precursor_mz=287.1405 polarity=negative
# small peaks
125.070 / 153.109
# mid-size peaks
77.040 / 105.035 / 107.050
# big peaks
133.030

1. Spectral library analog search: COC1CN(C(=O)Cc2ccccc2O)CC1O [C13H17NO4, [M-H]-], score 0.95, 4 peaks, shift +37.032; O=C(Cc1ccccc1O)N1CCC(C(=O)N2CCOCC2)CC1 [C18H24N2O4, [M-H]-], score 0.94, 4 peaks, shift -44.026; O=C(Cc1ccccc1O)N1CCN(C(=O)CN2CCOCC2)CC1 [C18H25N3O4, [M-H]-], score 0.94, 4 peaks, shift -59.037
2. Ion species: [M-H]-
3. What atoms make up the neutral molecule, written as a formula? C16H20N2O3
4. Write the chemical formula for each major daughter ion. 133.030 C8H5O2-; 107.050 C7H7O-; 105.035 C7H5O-; 77.040 C6H5-
5. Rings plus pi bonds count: 8
6. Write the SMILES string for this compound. C1CCC(C(=O)NC2CC2)N1C(=O)Cc1ccccc1O
7. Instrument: Bruker timsTOF Pro 2
8. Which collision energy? 60 eV
9. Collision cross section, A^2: 167.2
